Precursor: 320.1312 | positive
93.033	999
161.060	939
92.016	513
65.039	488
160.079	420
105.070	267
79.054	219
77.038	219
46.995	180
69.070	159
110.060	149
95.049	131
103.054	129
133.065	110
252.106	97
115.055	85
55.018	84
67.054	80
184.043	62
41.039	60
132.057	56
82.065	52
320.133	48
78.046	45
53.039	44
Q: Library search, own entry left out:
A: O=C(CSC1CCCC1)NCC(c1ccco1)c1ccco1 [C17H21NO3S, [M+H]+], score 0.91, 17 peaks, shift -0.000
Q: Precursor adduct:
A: [M+H]+
Q: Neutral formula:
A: C17H21NO3S
Q: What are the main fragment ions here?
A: 161.060 C10H9O2+, 79.054 C6H7+, 77.038 C6H5+, 69.070 C5H9+, 65.039 C5H5+
Q: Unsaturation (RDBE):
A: 8
Q: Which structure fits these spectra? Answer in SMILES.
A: C1CCCC1(CNC(=O)c1ccco1)c1ccc(C(C)O)s1
Q: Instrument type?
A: Orbitrap ID-X, MSn scans merged into one pseudo-MS2
Q: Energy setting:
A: merged NCE 15/20/40/60
